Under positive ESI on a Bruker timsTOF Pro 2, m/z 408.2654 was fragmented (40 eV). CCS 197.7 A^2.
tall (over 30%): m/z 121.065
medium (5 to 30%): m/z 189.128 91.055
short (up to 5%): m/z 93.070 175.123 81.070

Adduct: [M+H]+
Formula: C25H33N3O2
Smiles: COc1ccccc1C1(C(=O)NC2CCN(Cc3ccncc3)CC2)CCCCC1
